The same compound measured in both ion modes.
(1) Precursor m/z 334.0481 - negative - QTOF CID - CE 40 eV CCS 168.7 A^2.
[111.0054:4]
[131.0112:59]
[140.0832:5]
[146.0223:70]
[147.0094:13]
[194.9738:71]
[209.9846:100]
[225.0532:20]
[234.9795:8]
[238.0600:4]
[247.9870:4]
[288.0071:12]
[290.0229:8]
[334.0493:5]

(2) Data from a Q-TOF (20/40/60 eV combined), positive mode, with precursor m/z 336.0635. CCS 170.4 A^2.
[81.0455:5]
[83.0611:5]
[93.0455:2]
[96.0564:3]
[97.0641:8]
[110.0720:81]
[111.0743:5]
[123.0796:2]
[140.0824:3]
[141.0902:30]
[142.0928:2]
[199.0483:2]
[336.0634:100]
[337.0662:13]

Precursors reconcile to 335.0554 from 334.0481 as [M-H]-; 335.0562 from 336.0635 as [M+H]+.
- Anyone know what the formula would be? C12H12F3N3O3S
- What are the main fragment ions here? from the [M+H]+ precursor, 140.0824 C6H10N3O+, 83.0611 C4H7N2+
- What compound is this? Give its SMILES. Cc1cc(NS(=O)(=O)c2cc(F)c(F)c(F)c2)nn1CCO
